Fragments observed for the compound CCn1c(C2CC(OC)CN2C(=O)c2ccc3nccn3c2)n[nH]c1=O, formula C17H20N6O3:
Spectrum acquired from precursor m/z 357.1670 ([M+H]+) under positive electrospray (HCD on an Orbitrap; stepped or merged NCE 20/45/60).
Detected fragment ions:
117.0444: 17
118.0523: 32
119.0601: 16
135.0551: 11
145.0394: 96
147.0551: 34
150.0422: 2
162.0659: 2
164.0817: 4
174.0661: 4
186.0662: 4
203.0688: 4
212.0816: 3
218.0924: 8
258.0985: 4
329.1354: 9
357.1665: 100
